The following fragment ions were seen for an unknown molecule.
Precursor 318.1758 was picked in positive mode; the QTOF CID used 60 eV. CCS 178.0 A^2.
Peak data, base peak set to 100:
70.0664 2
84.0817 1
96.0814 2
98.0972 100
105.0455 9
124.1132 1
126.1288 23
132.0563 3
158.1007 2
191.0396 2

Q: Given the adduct [M+H]+, what is the neutral mass? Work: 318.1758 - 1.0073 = 317.1685 Da.
Formula: C16H23N5S, +3.5 ppm, RDBE 8 (one of 21 candidates at 10 ppm).
Formulas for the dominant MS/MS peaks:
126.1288 C8H16N+, loss of C8H8N4S
98.0972 C6H12N+, loss of C10H12N4S
Hence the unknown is Cn1c(SCCCN2CCCCC2)nnc1-c1cccnc1, corresponding to C16H23N5S.
